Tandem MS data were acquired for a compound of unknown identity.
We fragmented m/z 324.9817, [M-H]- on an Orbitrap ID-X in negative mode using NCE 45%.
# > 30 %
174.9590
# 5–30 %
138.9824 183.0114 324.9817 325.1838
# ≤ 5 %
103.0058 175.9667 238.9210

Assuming [M-H]-, what neutral mass results? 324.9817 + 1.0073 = 325.9890 Da.
Of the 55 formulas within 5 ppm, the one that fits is C10H12Cl2N2O4S (-1.6 ppm, RDBE 5).
Which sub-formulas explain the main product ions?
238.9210 C6H3Cl2NO3S-, loss of C4H8NO
175.9667 C6H4Cl2NO-, loss of C4H7NO3S
Matched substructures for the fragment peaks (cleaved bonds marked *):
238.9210 *S(=O)(=O)Nc1cc(O)c(Cl)cc1Cl
175.9667 *Nc1cc(O)c(Cl)cc1Cl
All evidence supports C10H12Cl2N2O4S with the connectivity O=S(=O)(Nc1cc(O)c(Cl)cc1Cl)N1CCOCC1.
